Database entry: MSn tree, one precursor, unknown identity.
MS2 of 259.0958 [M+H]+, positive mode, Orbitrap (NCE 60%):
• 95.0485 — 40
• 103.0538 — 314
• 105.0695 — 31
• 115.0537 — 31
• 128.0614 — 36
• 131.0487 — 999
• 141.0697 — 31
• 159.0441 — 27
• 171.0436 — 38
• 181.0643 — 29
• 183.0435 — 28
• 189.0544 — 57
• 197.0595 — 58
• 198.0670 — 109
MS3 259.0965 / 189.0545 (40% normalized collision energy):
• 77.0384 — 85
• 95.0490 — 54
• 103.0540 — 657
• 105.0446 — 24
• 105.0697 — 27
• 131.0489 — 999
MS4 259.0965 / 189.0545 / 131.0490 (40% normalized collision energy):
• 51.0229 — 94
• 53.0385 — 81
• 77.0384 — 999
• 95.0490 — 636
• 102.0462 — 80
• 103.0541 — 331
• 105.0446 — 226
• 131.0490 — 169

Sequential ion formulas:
C15H15O4+, minus C4H6O gives C11H9O3+, minus C2H2O2 gives C9H7O+
Which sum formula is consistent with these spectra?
C15H14O4
Resolved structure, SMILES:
C=C(C)C(=O)Cc1c(OC)ccc2ccc(=O)oc12
Annotated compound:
Murrayone
Reported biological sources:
Murraya gleniei, Murraya paniculata, Murraya exotica
